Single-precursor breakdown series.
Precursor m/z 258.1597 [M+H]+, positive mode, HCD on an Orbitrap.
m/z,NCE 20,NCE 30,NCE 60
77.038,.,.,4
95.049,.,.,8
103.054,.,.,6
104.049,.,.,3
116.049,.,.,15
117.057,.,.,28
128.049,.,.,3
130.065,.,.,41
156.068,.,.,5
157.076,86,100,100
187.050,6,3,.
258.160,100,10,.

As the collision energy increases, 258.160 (C15H20N3O+) gives way to 157.076 (C10H9N2+) as the dominant ion.
1. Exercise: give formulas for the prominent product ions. 157.076 C10H9N2+
2. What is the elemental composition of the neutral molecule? C15H19N3O
3. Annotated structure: OC1CCN(Cc2ccn(-c3ccccc3)n2)CC1
